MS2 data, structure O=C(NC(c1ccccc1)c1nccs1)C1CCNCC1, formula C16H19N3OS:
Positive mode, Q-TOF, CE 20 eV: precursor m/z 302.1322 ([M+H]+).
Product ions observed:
[174.038,100]
[302.132,54]
[112.076,31]
[191.064,14]
[217.134,3]
[84.082,2]
